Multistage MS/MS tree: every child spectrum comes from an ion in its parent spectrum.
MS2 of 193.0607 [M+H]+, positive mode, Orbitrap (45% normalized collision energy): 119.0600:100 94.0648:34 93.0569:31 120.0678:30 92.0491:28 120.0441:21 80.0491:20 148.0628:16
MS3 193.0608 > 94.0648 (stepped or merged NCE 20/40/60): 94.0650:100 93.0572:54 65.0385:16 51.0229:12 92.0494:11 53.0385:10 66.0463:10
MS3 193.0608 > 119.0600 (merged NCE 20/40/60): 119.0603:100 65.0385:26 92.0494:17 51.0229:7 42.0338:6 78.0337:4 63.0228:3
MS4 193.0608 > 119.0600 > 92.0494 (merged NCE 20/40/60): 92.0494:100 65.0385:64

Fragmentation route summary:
C9H9N2O3+ -(C2H2O3)-> C7H7N2+ -(CHN)-> C6H6N+
- What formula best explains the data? C9H8N2O3
- Identified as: 5-(1-Methyl-1H-pyrazol-4-yl)furan-2-carboxylic acid
- Propose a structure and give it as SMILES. Cn1cc(-c2ccc(C(=O)O)o2)cn1
